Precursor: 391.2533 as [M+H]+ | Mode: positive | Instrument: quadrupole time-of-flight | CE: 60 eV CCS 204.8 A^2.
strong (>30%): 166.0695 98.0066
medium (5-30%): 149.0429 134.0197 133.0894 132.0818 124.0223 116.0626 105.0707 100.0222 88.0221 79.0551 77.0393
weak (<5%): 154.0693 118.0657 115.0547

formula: C21H34N4OS
groups: tertiary amine, urea, piperidine, thiazole
smiles: O=C(NC1CCCCC1)NC1CCN(Cc2cnc(C3CCCC3)s2)CC1
